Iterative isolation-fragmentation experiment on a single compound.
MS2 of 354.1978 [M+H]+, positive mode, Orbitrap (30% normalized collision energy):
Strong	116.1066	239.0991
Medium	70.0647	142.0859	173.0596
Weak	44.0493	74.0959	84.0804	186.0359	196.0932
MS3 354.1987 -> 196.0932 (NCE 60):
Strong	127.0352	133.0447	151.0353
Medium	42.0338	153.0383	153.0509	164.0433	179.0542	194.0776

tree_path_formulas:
C18H26F2N3O2+ -(C7H14N2O2)-> C11H12F2N+
Top-ranked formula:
C18H25F2N3O2
What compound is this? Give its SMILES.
COCC1CCN(C(=O)NC2CCN(C)C2c2ccc(F)c(F)c2)C1
